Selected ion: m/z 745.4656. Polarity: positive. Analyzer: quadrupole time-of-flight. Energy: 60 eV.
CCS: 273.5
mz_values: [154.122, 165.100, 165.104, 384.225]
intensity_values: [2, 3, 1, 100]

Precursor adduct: [2M+Na]+
Formula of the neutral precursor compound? C20H31N3O3
Title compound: N-[2-(3-tert-butylphenoxy)ethyl]-3-acetamidopiperidine-1-carboxamide
Top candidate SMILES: CC(=O)NC1CCCN(C(=O)NCCOc2cccc(C(C)(C)C)c2)C1
